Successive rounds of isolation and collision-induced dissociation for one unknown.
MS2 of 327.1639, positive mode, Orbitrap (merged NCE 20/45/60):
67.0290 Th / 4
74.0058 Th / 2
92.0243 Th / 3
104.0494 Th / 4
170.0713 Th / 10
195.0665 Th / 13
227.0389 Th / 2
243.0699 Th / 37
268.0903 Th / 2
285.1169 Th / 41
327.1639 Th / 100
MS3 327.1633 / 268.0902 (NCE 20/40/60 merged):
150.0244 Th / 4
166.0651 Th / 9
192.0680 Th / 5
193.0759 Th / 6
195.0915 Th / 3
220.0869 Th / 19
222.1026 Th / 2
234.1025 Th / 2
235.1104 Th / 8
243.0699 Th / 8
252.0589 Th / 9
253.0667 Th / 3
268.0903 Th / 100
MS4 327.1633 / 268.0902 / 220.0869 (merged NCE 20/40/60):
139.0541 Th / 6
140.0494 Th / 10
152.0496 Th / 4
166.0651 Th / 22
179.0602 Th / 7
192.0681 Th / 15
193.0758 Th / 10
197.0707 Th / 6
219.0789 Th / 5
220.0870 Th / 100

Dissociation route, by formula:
C18H23N4S+, minus C3H9N gives C15H14N3S+, minus CH4S gives C14H10N3+
Precursor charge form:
[M+H]+
Neutral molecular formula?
C18H22N4S
Propose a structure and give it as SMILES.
CSc1nc(-c2ccccc2)c(C#N)c(N(CCC)CCC)n1
